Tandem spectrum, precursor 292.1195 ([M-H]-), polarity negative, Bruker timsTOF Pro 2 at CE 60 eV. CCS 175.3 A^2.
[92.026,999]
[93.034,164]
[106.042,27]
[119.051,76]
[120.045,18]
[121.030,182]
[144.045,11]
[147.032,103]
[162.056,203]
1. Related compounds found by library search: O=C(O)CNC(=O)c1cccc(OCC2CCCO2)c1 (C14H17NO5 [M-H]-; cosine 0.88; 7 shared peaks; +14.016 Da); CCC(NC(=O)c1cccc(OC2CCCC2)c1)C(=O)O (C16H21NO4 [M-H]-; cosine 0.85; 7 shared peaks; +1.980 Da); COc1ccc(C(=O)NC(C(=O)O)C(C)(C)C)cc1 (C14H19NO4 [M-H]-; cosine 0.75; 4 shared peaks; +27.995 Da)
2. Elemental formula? C15H19NO5
3. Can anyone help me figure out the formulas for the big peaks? 162.056 C9H8NO2-, 121.030 C7H5O2-, 92.026 C6H4O-
4. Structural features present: carboxylic acid, amide, benzene ring
5. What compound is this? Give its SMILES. CC(NC(=O)c1cccc(OCC2CCCO2)c1)C(=O)O
